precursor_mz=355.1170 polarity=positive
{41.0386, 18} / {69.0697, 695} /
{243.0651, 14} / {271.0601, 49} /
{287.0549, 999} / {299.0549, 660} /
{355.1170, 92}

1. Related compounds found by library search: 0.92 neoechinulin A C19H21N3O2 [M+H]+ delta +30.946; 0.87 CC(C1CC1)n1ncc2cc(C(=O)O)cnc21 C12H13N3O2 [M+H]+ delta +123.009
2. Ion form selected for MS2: [M+H]+
3. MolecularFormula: C20H18O6
4. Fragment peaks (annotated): 299.0549 C16H11O6+; 287.0549 C15H11O6+; 271.0601 C15H11O5+; 69.0697 C5H9+
5. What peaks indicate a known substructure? 69.0697 = prenyl cation
6. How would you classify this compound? Isoflavonoids
7. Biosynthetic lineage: Shikimates and Phenylpropanoids > Isoflavonoids > Isoflavones
8. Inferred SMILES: c1(O)cc(O)c2c(=O)c(-c3cc(O)c(O)c(CC=C(C)C)c3)coc2c1
9. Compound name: Glycyrrhisoflavone
10. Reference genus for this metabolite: Glycyrrhiza
11. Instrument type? Orbitrap ID-X
12. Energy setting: NCE 30%
